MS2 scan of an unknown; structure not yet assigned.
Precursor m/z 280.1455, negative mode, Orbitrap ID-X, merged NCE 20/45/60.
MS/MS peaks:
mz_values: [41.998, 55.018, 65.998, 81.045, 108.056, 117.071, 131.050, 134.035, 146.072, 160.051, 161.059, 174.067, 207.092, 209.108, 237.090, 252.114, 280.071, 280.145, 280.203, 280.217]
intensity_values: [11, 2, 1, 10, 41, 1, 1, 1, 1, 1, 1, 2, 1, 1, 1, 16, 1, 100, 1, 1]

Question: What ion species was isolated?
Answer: [M-H]-
Question: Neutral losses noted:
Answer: C2H4 (ethylene) to 252.114
Question: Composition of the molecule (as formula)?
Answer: C17H19N3O
Question: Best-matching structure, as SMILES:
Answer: Cc1ncc(NC(=O)C2(Cc3ccccc3)CCC2)cn1
